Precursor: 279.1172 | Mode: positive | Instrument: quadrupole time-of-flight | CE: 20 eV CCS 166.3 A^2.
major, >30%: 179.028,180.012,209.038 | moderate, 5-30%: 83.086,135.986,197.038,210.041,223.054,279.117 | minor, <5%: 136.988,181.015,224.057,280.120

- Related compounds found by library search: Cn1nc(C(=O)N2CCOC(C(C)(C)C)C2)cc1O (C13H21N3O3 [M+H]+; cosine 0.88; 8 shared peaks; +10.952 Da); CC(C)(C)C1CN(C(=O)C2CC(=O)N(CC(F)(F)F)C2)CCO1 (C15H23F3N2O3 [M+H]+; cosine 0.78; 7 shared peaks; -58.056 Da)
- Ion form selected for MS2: [M+H]+
- Formulas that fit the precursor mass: C14H18N2O2S (+3.7 ppm), C11H17ClF2N4 (-3.8 ppm), C11H22N2O2S2 (-8.4 ppm); 28 CHNOPSFCl formulas within 10 ppm
- What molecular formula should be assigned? C14H18N2O2S
- What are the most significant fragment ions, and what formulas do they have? 223.054 C10H11N2O2S+, 209.038 C9H9N2O2S+, 197.038 C8H9N2O2S+, 180.012 C8H6NO2S+, 179.028 C8H7N2OS+, 135.986 C6H2NOS+, 83.086 C6H11+
- Structure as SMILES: CC(C)(C)C1CN(C(=O)c2cscc2C#N)CCO1
- Any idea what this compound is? 4-(2-tert-butylmorpholine-4-carbonyl)thiophene-3-carbonitrile
